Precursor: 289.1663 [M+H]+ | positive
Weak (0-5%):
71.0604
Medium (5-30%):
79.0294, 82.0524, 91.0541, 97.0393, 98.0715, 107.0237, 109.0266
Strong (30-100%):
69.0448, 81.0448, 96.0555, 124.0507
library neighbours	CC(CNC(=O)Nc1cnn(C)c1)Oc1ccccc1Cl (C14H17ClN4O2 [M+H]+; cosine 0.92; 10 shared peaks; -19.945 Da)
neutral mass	288.1586
candidate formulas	C15H20N4O2 (+1.4 ppm), C14H25ClN2O2 (-5.0 ppm), C9H22F2N4O4 (-6.6 ppm); 15 CHNOPSFCl formulas within 10 ppm
formula	C15H20N4O2
fragments	124.0507 C5H6N3O+; 96.0555 C4H6N3+; 69.0448 C3H5N2+
name	3-(1-methyl-1H-pyrazol-4-yl)-1-[2-(3-methylphenoxy)propyl]urea
smiles	Cc1cccc(OC(C)CNC(=O)Nc2cnn(C)c2)c1
instrument	Bruker timsTOF Pro 2
collision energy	60 eV
ccs	174.5
